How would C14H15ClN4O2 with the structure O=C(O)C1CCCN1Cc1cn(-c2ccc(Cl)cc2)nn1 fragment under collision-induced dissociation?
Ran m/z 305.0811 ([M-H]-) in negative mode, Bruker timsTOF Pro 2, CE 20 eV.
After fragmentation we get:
> 30 %: 114.056
5–30 %: 124.078 150.012 305.084
Ion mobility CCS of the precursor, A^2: 180.0
